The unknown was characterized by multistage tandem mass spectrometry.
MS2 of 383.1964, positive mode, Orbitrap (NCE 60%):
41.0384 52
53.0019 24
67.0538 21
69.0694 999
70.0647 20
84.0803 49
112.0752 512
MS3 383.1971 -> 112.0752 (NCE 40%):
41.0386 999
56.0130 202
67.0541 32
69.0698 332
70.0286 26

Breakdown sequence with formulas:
C22H27N2O4+ -(C16H17NO3)-> C6H10NO+
Question: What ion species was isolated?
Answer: [M+H]+
Question: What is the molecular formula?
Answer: C22H26N2O4
Question: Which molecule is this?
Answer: 5-[(piperidin-1-ylcarbonyl)oxy]-1-naphthyl piperidine-1-carboxylate
Question: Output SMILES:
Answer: O=C(Oc1cccc2c(OC(=O)N3CCCCC3)cccc12)N1CCCCC1
